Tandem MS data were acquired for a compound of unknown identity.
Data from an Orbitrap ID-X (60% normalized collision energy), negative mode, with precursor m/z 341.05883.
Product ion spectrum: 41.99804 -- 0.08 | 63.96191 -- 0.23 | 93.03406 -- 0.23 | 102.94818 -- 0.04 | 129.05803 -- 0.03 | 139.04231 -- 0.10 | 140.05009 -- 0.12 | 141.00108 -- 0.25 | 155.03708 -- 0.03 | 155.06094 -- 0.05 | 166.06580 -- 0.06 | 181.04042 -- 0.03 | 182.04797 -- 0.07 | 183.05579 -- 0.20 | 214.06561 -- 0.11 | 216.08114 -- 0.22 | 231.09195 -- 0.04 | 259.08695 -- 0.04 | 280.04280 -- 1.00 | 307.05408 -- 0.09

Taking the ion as [M-H]-, the neutral mass is 341.05883 + 1.0073 = 342.0661 Da.
Candidates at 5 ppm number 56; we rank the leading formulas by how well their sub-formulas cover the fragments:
C17H14N2O4S -3.9 ppm, 99%
C12H15ClN6O2S -1.4 ppm, 90%
C9H18N4O6S2 -2.0 ppm, 70%
Most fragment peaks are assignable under C17H14N2O4S, so it is kept (-3.9 ppm, RDBE 12).
My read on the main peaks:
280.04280 C16H10NO2S-, loss of CH3NO2
183.05579 C11H7N2O-, loss of C6H6O3S
141.00108 C6H5O2S-, loss of C11H8N2O2
140.05009 C10H6N-, loss of C7H7NO4S
63.96191 O2S-, loss of C17H13N2O2
Substructures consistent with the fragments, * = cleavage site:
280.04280 *C=CC#Cc1cccc(NS(=O)(=O)c2ccccc2)c1
183.05579 *NC(=O)C=CC#Cc1cccc(N*)c1
141.00108 *S(=O)(=O)c1ccccc1
140.05009 *C=CC#Cc1cccc(N*)c1
Into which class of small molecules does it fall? Sulfanilides
Hit: oxamflatin, C17H14N2O4S, c1cc(C#CC=CC(=O)NO)cc(NS(=O)(=O)c2ccccc2)c1
